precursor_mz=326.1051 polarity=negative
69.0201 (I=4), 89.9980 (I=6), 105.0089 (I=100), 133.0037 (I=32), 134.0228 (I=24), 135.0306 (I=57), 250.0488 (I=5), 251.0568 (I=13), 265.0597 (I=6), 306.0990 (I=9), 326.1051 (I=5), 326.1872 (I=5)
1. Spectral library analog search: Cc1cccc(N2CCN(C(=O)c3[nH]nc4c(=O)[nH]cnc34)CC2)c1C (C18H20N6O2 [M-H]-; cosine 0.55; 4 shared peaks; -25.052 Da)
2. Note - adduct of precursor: [M-H]-
3. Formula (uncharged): C16H14FN5O2
4. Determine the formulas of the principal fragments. 306.0990 C16H12N5O2-; 265.0597 C13H7N5O2-; 251.0568 C13H7N4O2-; 135.0306 C5H3N4O-; 134.0228 C5H2N4O-
5. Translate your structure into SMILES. O=C(c1[nH]nc2nc[nH]c(=O)c12)N(Cc1ccccc1F)C1CC1
6. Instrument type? Orbitrap ID-X
7. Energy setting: NCE 45%
